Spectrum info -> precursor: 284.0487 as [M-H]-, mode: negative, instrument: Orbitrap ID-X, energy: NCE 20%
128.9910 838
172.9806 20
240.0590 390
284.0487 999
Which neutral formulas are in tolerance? C7H14ClFN5O2P (+0.7 ppm), C16H12ClNO2 (+1.1 ppm), C13H13ClFNO3 (-2.9 ppm), C12H10F3N3S (+4.3 ppm); 19 CHNOPSFCl formulas within 5 ppm. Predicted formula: C13H13ClFNO3. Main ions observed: 240.0590 C12H12ClFNO-, 128.9910 C6H3ClF-. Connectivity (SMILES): c1(F)cc(Cl)ccc1C(=O)N1CCC(C)(C(=O)O)C1.
